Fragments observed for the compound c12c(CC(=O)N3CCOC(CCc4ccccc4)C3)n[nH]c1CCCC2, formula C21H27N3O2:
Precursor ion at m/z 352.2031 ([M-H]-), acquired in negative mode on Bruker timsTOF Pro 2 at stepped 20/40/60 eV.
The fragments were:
105.0710 15
107.0609 2
131.0495 2
133.0768 17
135.0926 68
161.0718 89
163.0390 7
179.0823 29
222.1240 4
352.2040 100
CCS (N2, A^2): 186.6
